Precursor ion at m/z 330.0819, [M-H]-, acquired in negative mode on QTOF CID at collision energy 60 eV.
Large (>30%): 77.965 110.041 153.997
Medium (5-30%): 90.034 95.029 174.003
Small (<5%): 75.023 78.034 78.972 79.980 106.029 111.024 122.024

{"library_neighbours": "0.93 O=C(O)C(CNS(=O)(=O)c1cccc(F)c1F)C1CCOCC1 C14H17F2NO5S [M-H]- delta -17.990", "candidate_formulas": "C14H18FNO5S (+0.6 ppm), C9H14ClN9O3 (-4.9 ppm), C8H16F3N7S2 (+9.4 ppm); 63 CHNOPSFCl formulas within 10 ppm", "formula": "C14H18FNO5S", "fragments": "174.003 C6H5FNO2S-; 153.997 C6H4NO2S-; 95.029 C6H4F-; 90.034 C6H4N-; 77.965 NO2S-", "smiles": "O=C(O)C(CNS(=O)(=O)c1ccccc1F)C1CCOCC1"}
